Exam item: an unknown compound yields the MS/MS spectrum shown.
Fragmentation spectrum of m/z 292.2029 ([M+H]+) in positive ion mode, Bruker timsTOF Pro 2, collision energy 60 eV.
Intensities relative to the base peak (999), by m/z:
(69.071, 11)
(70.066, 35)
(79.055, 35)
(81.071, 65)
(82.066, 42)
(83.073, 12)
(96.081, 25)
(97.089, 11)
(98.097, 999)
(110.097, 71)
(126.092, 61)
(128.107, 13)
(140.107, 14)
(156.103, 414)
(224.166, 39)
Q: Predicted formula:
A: C16H25N3O2
Q: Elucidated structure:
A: O=C(COC1CCCC1)N1CCCCC1Cn1cccn1
